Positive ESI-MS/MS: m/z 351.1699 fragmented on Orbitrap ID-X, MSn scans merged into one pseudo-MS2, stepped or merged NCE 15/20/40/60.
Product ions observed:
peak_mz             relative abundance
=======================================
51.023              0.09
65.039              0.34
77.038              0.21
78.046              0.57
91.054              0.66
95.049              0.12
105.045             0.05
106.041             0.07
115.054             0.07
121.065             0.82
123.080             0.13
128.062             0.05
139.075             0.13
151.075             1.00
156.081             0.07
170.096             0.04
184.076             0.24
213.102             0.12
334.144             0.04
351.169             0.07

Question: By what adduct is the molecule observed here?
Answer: [M+H]+
Question: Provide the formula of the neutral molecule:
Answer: C21H22N2O3
Question: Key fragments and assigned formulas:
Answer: 151.075 C9H11O2+, 121.065 C8H9O+, 91.054 C7H7+, 78.046 C6H6+, 65.039 C5H5+
Question: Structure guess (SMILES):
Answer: c1ccc(-c2cc(C(=O)NCc3cc(OC)ccc3OC)n(C)c2)cc1
Question: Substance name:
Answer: N-[(2,5-DIMETHOXYPHENYL)METHYL]-1-METHYL-4-PHENYL-1H-PYRROLE-2-CARBOXAMIDE
